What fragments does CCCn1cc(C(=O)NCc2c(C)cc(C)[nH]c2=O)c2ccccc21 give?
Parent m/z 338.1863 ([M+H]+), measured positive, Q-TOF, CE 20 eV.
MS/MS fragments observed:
338.187 14
321.159 5
295.180 6
203.118 12
186.092 85
179.082 5
136.077 100
124.077 7
Collision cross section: 186.8
